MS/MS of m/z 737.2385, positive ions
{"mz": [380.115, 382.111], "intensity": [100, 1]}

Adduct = [2M+Na]+
Formula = C19H20ClN3O2
Instrument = Bruker timsTOF Pro 2
Collision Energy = 60 eV
Ccs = 260.9
